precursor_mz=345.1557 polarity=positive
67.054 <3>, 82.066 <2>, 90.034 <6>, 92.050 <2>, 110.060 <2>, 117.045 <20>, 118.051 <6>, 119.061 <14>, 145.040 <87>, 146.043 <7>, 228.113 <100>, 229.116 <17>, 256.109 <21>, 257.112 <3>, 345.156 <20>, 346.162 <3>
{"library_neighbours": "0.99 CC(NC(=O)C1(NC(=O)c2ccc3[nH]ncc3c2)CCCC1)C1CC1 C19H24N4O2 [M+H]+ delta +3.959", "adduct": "[M+H]+", "formula": "C17H20N4O4", "groups": "ester, amide, methoxy, benzene ring, pyrazole", "smiles": "COC(=O)CNC(=O)C1(NC(=O)c2ccc3[nH]ncc3c2)CCCC1", "instrument": "Bruker timsTOF Pro 2", "collision_energy": "stepped 20/40/60 eV", "ccs": "198.2"}
